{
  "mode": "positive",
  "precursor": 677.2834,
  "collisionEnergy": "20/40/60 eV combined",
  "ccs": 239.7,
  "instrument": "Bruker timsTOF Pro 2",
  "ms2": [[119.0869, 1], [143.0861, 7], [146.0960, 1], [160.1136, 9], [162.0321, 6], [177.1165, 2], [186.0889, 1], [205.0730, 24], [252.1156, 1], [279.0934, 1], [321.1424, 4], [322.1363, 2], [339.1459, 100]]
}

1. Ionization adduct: [2M+H]+
2. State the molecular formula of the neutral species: C18H18N4O3
3. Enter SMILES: CC1(c2ccccc2)CN(C(=O)c2cccn3c(=O)[nH]nc23)CCO1
